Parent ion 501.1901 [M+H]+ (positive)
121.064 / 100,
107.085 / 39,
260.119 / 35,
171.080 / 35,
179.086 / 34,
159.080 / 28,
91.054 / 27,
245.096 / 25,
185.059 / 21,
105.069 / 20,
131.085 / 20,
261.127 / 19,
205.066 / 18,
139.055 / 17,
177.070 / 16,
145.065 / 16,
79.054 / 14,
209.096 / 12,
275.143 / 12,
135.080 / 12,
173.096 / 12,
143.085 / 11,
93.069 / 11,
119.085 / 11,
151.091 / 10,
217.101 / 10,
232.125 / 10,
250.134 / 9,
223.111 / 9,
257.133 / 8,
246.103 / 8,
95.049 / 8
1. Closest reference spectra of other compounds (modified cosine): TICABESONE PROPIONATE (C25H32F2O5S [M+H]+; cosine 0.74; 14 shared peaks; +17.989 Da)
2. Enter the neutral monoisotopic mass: 500.1844
3. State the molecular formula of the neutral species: C25H31F3O5S
4. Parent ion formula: C25H32F3O5S+
5. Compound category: Steroid esters
6. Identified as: Fluticasone propionate
7. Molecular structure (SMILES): C12(F)C(O)CC3(C)C(CC(C)C3(OC(=O)CC)C(=O)SCF)C1CC(F)C1=CC(=O)C=CC12C
8. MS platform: Orbitrap ID-X
9. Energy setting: 60% (normalized)
